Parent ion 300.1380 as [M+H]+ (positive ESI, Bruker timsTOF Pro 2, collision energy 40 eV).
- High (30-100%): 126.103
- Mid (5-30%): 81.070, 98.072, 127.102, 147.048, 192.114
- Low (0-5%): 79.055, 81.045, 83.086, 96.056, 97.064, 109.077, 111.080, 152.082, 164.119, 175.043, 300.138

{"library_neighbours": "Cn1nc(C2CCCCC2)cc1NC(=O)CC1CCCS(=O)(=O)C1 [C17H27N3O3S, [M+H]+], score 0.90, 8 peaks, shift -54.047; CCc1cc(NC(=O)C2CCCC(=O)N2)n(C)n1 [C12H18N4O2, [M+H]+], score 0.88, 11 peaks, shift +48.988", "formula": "C13H21N3O3S", "precursor_ion": "C13H22N3O3S+", "fragments": "192.114 C10H14N3O+, 147.048 C6H11O2S+, 126.103 C6H12N3+, 111.080 C7H11O+, 98.072 C4H8N3+, 81.070 C6H9+", "smiles": "C(=O)(CC1CCCS(=O)(=O)C1)Nc1cc(CC)nn1C", "name": "2-(1,1-dioxo-1lambda6-thian-3-yl)-N-(3-ethyl-1-methyl-1H-pyrazol-5-yl)acetamide"}
